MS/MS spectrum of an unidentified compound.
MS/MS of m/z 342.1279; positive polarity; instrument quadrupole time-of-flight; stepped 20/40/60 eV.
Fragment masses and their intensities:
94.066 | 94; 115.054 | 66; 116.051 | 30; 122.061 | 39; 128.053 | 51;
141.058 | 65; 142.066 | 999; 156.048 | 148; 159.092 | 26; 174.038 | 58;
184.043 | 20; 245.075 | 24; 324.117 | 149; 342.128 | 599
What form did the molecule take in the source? [M+H]+. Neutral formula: C18H19N3O2S. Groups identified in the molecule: amide; lactam; thioether; benzene ring; pyridine. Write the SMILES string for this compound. CC12CCC(=O)N1C(C(=O)NCc1cccc3cccnc13)CS2.
